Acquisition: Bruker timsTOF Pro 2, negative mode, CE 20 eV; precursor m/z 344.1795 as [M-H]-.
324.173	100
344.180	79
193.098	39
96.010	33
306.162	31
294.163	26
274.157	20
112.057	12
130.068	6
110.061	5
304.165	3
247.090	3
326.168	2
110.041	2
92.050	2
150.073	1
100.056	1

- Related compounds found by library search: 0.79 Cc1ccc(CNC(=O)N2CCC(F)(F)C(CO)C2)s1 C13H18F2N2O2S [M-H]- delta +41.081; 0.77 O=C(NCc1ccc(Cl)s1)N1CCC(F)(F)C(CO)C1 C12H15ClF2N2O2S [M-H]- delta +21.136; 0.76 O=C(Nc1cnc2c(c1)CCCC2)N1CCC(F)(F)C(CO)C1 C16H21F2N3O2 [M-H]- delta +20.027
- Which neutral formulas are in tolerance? C16H25F2N3O3 (+1.1 ppm), C19H24FN3O2 (+4.4 ppm), C16H28ClF4N (+6.2 ppm), C14H24F5N3O (+8.2 ppm), C15H27N3O6 (-9.3 ppm); 38 CHNOPSFCl formulas within 10 ppm
- State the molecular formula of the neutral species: C16H25F2N3O3
- Which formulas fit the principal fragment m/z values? 324.173 C16H23FN3O3-, 306.162 C16H21FN3O2-, 294.163 C15H21FN3O2-, 193.098 C10H13N2O2-, 130.068 C6H9FNO-, 112.057 C6H7FN-, 110.061 C6H8NO-, 96.010 C4H2NO2-
- Neutral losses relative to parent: FH (hydrogen fluoride) to 324.173
- Which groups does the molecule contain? alcohol, urea, piperidine
- SMILES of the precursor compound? n1oc(CNC(=O)N2CCC(F)(F)C(CO)C2)cc1C(CC)CC
